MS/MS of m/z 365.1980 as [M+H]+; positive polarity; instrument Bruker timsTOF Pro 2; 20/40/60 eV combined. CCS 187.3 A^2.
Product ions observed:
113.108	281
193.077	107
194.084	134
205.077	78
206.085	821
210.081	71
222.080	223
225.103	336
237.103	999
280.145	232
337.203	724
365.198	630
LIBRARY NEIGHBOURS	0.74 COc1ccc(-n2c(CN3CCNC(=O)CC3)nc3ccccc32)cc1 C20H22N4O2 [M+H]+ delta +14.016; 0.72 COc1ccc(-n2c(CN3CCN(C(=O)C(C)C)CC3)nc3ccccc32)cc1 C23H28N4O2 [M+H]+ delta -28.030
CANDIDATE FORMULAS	C18H33FO2S2 (+0.3 ppm), C15H30Cl2N6 (-0.5 ppm), C21H24N4O2 (+2.2 ppm), C10H26F2N6O6 (+7.0 ppm); 49 CHNOPSFCl formulas within 10 ppm
FORMULA	C21H24N4O2
GROUPS	lactam, methoxy, tertiary amine, benzene ring, imidazole
SMILES	COc1ccc(-n2c(CN3CCCNC(=O)C3C)nc3ccccc32)cc1
